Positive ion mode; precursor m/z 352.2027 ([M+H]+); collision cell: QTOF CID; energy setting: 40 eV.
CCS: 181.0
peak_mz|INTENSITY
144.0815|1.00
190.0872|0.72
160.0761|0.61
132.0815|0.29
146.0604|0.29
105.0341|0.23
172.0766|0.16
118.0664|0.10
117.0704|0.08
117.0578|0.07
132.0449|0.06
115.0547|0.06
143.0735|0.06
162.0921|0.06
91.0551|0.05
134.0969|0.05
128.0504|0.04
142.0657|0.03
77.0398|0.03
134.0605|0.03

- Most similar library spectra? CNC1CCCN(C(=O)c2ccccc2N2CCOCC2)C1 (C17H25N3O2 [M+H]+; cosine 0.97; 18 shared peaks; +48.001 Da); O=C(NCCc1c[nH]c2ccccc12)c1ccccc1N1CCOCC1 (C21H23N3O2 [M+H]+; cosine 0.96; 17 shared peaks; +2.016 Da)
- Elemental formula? C21H25N3O2
- What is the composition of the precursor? C21H26N3O2+
- Assigned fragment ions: 190.0872 C11H12NO2+; 160.0761 C10H10NO+; 144.0815 C10H10N+
- Do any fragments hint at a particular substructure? 105.0341 = benzoyl
- Assigned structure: O=C(c1ccccc1N1CCOCC1)N1CCN(c2ccccc2)CC1
